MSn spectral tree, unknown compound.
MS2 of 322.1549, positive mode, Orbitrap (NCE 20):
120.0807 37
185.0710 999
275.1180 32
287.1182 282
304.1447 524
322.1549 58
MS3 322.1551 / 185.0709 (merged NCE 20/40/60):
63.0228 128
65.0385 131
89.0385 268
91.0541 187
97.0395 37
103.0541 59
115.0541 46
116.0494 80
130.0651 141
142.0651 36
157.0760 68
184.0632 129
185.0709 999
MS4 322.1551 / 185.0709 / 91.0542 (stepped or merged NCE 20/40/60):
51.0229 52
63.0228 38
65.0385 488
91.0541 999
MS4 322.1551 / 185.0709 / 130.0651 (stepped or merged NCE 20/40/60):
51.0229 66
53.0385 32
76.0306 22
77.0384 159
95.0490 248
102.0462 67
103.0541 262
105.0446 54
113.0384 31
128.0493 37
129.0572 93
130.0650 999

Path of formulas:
C19H20N3O2+, minus C8H11NO gives C11H9N2O+, minus C4H2N2O gives C7H7+
C19H20N3O2+, minus C8H11NO gives C11H9N2O+, minus C2HNO gives C9H8N+
Adduct	[M+H]+
Formula	C19H19N3O2
Smiles	OC(CNCc1cccc(Oc2ncccn2)c1)c1ccccc1
